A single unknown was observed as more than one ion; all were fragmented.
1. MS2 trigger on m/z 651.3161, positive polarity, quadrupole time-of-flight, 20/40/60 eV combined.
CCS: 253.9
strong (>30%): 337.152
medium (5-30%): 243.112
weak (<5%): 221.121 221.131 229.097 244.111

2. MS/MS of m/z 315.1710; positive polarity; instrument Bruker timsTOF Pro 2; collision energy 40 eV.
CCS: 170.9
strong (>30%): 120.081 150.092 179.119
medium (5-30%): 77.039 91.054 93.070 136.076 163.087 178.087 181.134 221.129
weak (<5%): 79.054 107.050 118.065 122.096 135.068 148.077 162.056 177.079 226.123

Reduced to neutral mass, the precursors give 314.1634 from 651.3161 as [2M+Na]+; 314.1637 from 315.1710 as [M+H]+.
Q: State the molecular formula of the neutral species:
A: C18H22N2O3
Q: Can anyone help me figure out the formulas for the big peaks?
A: from the [2M+Na]+ precursor, 337.152 C18H22N2NaO3+
Q: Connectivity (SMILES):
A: COc1c(C)cnc(CN(C)C(=O)COc2ccccc2)c1C
